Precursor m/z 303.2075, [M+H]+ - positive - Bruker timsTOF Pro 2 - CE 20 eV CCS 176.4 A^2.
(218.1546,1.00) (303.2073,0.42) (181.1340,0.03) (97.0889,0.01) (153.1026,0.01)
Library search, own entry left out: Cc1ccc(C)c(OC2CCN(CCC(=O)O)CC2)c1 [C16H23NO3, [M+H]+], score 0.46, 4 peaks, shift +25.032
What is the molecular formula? C18H26N2O2
What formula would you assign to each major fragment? 218.1546 C14H20NO+
m/z 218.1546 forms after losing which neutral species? C4H7NO
Key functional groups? amide, tertiary amine, benzene ring, pyrrolidine
In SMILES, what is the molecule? Cc1cccc(C)c1OCCN1CCCC1C(=O)NC1CC1
